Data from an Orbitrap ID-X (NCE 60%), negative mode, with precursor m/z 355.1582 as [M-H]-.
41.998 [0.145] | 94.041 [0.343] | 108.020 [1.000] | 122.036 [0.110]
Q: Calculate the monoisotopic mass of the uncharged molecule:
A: 356.1660
Q: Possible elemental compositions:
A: C13H27Cl2FN6 (-1.0 ppm), C10H23F2N8O2P (+1.4 ppm), C16H22F2N4O3 (-1.5 ppm), C19H21FN4O2 (+1.7 ppm), C15H29FO6S (-4.0 ppm); 31 CHNOPSFCl formulas within 5 ppm
Q: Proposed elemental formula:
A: C16H22F2N4O3
Q: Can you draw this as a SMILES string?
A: O=C(Nc1ccn(CC(=O)N2CCOCC2)n1)C1CCC(F)(F)CC1
